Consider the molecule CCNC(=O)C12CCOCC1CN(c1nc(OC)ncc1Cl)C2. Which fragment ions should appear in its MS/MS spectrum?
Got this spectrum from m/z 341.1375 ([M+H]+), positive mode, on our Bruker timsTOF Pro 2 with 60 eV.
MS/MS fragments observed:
msms <- data.frame(mz_array = c(77.040, 79.055, 115.007, 128.985, 129.022, 143.001, 158.012, 160.028, 172.028, 210.044, 224.059, 238.076),
  intensity_array = c(0.06, 0.08, 0.07, 0.05, 0.08, 1.00, 0.05, 0.17, 0.59, 0.07, 0.07, 0.05),
  ion = c("C6H5+", "C6H7+", "C4H4ClN2+", "C4H2ClN2O+", NA, "C5H4ClN2O+", "C5H5ClN3O+", "C5H7ClN3O+", "C6H7ClN3O+", "C9H9ClN3O+", "C10H11ClN3O+", "C11H13ClN3O+"))
Collision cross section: 179.4
